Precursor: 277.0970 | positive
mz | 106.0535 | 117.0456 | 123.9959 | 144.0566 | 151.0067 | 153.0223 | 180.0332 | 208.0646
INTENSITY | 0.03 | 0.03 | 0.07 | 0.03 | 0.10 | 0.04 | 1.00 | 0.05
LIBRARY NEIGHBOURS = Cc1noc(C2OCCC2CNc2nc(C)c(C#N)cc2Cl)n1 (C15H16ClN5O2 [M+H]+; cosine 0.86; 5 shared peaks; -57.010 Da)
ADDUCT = [M+H]+
NEUTRAL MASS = 276.0890
FORMULA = C12H13ClN6
FRAGMENTS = 208.0646 C10H11ClN3+, 180.0332 C8H7ClN3+, 153.0223 C7H6ClN2+, 151.0067 C7H4ClN2+, 123.9959 C6H3ClN+, 117.0456 C7H5N2+
NAME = 5-chloro-2-methyl-6-{[3-(1H-1,2,3-triazol-1-yl)propyl]amino}pyridine-3-carbonitrile
SMILES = Cc1nc(NCCCn2ccnn2)c(Cl)cc1C#N
INSTRUMENT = Bruker timsTOF Pro 2
COLLISION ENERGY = 40 eV
CCS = 160.2
